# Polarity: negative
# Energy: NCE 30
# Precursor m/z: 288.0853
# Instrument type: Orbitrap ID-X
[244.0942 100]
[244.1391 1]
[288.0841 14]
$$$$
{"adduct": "[M-H]-", "neutral_mass": "289.0926", "formula": "C13H14F3NO3", "smiles": "O=C(O)c1ccc(CN2CCOCC2)c(C(F)(F)F)c1"}
